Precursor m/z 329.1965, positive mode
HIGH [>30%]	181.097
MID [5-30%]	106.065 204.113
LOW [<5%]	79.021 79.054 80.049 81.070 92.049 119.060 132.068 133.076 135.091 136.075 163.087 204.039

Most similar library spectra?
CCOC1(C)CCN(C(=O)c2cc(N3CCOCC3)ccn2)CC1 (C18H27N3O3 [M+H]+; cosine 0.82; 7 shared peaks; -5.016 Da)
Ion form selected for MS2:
[M+H-H2O]+
Molecular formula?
C18H26N4O3
Interpreted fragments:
204.113 C11H14N3O+, 181.097 C9H13N2O2+, 106.065 C7H8N+
Structure, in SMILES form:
CC(=O)NC1(C(=O)Nc2ccc(N3CCOCC3)cn2)CCCCC1
Which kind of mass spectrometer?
Orbitrap ID-X
Collision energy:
NCE 60%
